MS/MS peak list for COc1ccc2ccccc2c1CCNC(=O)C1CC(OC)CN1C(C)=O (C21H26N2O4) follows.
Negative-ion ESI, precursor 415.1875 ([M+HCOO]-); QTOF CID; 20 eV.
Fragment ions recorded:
TALL (above 30% of base peak) | 369.182
MEDIUM (5-30%) | 295.143 / 327.170 / 337.153
SHORT (below 5%) | 168.082
Ion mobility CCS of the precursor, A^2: 198.1
